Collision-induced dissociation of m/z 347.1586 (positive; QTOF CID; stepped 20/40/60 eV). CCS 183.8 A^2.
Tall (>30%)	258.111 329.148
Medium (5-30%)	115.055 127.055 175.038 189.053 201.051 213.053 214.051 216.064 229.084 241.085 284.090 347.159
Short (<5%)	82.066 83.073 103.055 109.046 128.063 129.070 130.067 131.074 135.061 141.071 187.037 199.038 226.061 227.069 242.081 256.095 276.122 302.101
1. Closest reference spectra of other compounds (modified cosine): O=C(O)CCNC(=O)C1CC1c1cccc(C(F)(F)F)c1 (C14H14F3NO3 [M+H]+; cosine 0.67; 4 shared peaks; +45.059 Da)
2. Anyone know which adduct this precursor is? [M+H]+
3. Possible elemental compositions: C11H19FN8O4 (0.0 ppm), C8H24Cl2N10O (+0.5 ppm), C16H21F3N2O3 (+2.6 ppm), C9H18F4N8O2 (+7.0 ppm); 67 CHNOPSFCl formulas within 10 ppm
4. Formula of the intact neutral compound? C16H21F3N2O3
5. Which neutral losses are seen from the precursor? H2O (water) to 329.148
6. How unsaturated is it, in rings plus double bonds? 6
7. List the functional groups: alcohol; urea; benzene ring; piperidine; trifluoromethyl
8. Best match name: N-ethyl-4-hydroxy-4-{[4-(trifluoromethoxy)phenyl]methyl}piperidine-1-carboxamide
9. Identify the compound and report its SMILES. CCNC(=O)N1CCC(O)(Cc2ccc(OC(F)(F)F)cc2)CC1
